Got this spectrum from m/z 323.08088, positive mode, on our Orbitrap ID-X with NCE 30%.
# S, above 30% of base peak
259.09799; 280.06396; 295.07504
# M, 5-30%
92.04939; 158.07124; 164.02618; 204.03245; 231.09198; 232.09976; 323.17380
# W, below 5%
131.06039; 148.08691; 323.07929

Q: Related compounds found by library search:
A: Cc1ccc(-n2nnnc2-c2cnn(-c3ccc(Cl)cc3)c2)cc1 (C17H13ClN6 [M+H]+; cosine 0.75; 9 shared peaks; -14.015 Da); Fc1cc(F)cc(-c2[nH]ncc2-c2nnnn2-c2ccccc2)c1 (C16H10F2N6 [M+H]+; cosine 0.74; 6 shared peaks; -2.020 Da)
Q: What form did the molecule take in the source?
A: [M+H]+
Q: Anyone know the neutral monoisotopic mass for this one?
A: 322.0734
Q: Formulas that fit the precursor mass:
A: C12H22Cl2F2OS (-0.1 ppm), C11H22ClF2O2PS (+0.4 ppm), C16H11ClN6 (+0.7 ppm), C10H12F6N2O3 (-5.0 ppm); 47 CHNOPSFCl formulas within 5 ppm
Q: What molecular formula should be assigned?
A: C16H11ClN6
Q: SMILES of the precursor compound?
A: Clc1ccccc1-c1[nH]ncc1-c1nnnn1-c1ccccc1
Q: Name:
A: 5-[5-(2-chlorophenyl)-1H-pyrazol-4-yl]-1-phenyl-1H-tetraazole
